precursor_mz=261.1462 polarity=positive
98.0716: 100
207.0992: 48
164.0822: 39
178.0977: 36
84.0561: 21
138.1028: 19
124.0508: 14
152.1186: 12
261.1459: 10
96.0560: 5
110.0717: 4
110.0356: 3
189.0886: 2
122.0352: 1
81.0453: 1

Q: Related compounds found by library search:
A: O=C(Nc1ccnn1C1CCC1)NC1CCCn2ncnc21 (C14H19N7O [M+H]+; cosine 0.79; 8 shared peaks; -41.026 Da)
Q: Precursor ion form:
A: [M+H]+
Q: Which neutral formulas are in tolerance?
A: C12H16N6O (+1.4 ppm), C12H24N2S2 (+3.2 ppm), C7H16F4N6 (+6.4 ppm), C14H22F2S (-8.1 ppm); 14 CHNOPSFCl formulas within 10 ppm
Q: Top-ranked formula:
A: C12H16N6O
Q: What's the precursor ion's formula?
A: C12H17N6O+
Q: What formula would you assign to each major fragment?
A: 207.0992 C8H11N6O+, 164.0822 C8H10N3O+, 138.1028 C7H12N3+, 124.0508 C5H6N3O+, 110.0717 C5H8N3+, 98.0716 C4H8N3+, 96.0560 C4H6N3+, 84.0561 C3H6N3+
Q: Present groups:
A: urea, pyrazole
Q: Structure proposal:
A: Cn1ccc(NC(=O)Nc2ccnn2CC2CC2)n1
Q: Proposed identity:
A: 1-[1-(cyclopropylmethyl)-1H-pyrazol-5-yl]-3-(1-methyl-1H-pyrazol-3-yl)urea
Q: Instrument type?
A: Bruker timsTOF Pro 2
Q: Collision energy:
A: 20 eV
Q: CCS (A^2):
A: 159.9
